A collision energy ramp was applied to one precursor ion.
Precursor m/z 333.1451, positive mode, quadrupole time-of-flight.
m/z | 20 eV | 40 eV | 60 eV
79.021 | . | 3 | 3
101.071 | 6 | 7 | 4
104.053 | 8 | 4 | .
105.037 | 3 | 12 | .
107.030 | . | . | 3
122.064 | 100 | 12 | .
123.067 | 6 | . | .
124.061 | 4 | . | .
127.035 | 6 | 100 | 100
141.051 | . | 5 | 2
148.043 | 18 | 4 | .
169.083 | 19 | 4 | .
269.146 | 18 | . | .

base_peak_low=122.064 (C4H12NOS+); base_peak_high=127.035 (C7H5F2+)
Which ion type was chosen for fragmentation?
[M+H]+
Which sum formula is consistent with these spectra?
C15H22F2N2O2S
Top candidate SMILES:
CC(CS(C)=O)NC(=O)NC(c1ccc(F)cc1F)C(C)C
Name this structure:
1-[1-(2,4-difluorophenyl)-2-methylpropyl]-3-(1-methanesulfinylpropan-2-yl)urea
